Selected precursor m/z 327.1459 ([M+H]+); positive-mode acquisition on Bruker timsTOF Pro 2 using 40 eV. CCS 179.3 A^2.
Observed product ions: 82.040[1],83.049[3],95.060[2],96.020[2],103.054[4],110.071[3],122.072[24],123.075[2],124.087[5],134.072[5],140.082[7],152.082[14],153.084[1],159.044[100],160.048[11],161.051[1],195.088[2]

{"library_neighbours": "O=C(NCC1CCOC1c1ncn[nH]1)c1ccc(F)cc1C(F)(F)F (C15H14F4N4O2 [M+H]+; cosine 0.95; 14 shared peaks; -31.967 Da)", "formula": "C17H18N4O3", "precursor_ion": "C17H19N4O3+", "fragments": "159.044 C10H7O2+, 152.082 C7H10N3O+, 140.082 C6H10N3O+, 134.072 C7H8N3+, 124.087 C6H10N3+, 122.072 C6H8N3+, 103.054 C8H7+, 83.049 C5H7O+", "smiles": "C1(CNC(=O)c2oc3ccccc3c2C)CCOC1c1ncn[nH]1", "name": "rac-3-methyl-N-{[(2R,3R)-2-(1H-1,2,4-triazol-5-yl)oxolan-3-yl]methyl}-1-benzofuran-2-carboxamide"}
